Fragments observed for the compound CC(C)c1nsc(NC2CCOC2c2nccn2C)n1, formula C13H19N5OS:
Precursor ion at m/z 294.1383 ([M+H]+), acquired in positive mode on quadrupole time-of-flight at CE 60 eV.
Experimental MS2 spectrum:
83.0602/100
95.0604/55
107.0604/47
109.0397/94
121.0750/67
123.0920/35
133.0762/58
175.0978/56
Ion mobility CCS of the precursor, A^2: 165.9
